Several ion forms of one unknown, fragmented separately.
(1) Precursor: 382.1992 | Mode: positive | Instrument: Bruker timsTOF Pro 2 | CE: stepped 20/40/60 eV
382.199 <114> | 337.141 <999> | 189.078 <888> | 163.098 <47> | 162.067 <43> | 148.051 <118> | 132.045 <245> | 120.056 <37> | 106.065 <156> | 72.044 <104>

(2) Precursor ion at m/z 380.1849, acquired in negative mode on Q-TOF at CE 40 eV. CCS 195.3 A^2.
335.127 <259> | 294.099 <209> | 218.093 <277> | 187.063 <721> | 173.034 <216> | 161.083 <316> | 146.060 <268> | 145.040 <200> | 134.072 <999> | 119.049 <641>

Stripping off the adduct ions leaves 381.1919 from 382.1992 as [M+H]+, 381.1922 from 380.1849 as [M-H]-.
1. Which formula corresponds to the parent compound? C19H23N7O2
2. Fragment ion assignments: from the [M-H]- precursor, 218.093 C11H12N3O2-; 187.063 C9H7N4O-; 161.083 C8H9N4-; 146.060 C9H8NO-; 119.049 C8H7O-
3. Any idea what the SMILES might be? CN(C)C(=O)Nc1cccc(CNC(=O)c2cn(C)nc2-c2cnn(C)c2)c1
